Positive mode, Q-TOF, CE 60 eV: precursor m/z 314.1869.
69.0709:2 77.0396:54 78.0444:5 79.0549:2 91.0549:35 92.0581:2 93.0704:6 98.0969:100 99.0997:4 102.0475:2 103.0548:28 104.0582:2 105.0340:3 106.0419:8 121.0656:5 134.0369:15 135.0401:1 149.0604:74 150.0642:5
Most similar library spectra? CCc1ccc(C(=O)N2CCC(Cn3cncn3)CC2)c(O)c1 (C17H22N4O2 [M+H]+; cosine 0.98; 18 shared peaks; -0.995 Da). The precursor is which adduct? [M+H]+. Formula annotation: C18H23N3O2. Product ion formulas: 149.0604 C9H9O2+, 103.0548 C8H7+, 98.0969 C6H12N+, 91.0549 C7H7+, 77.0396 C6H5+. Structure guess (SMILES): CCc1ccc(C(=O)N2CCC(Cn3cccn3)CC2)c(O)c1.
